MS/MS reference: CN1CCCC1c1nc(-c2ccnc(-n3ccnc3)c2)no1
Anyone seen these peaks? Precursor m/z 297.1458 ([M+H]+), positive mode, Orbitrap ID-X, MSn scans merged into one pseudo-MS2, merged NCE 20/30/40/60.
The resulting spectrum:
297.146|46 C15H17N6O+, 214.072|29 C10H8N5O+, 187.061|8 C9H7N4O+, 186.077|3 C9H8N5+, 171.066|100 C9H7N4+, 150.066|2 C7H8N3O+, 144.056|27 C8H6N3+, 135.055|26 C7H7N2O+, 121.040|17 C6H5N2O+, 117.045|7, 103.029|16 C6H3N2+, 90.034|7, 84.081|90 C5H10N+, 82.065|3 C5H8N+, 76.018|10 C5H2N+, 63.023|5 C5H3+, 42.034|3 C2H4N+
